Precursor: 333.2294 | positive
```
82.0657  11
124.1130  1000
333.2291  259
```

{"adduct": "[M+H]+", "formula": "C18H28N4O2", "smiles": "Cn1cc(C2(C)CN(C(=O)C(C3CC3)N3CCCC3)CCO2)cn1", "instrument": "Bruker timsTOF Pro 2", "collision_energy": "20/40/60 eV combined", "ccs": "176.2"}
